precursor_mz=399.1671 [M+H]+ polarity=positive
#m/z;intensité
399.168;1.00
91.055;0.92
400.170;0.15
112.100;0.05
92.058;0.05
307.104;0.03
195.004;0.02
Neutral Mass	398.1588
Formula	C18H24F2N4O2S
Fragments	307.104 C11H17F2N4O2S+; 112.100 C6H12N2+
Neutral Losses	C7H8 (toluene) to 307.104
Smiles	FC(F)Cn1cc(S(=O)(=O)N2CCCN(Cc3ccccc3)CC2C)cn1
Instrument	Bruker timsTOF Pro 2
Collision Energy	20/40/60 eV combined
Ccs	188.5
